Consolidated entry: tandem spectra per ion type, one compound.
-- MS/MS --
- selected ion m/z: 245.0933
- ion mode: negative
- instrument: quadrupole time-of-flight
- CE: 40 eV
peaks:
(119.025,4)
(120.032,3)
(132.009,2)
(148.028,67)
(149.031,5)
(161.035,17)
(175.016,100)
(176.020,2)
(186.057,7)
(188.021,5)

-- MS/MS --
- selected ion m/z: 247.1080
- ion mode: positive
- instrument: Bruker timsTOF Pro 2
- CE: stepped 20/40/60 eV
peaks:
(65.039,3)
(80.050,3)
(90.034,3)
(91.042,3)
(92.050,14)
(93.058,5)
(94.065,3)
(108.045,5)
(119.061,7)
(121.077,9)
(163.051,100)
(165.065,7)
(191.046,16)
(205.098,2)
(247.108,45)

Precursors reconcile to 246.1006 from 245.0933 as [M-H]-, 246.1007 from 247.1080 as [M+H]+.
Molecular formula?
C13H14N2O3
Fragment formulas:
from the [M+H]+ precursor, 191.046 C9H7N2O3+; 165.065 C8H9N2O2+; 163.051 C8H7N2O2+; 121.077 C7H9N2+; 92.050 C6H6N+
Proposed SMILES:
C=CCCC(=O)Nc1ccc2c(c1)oc(=O)n2C
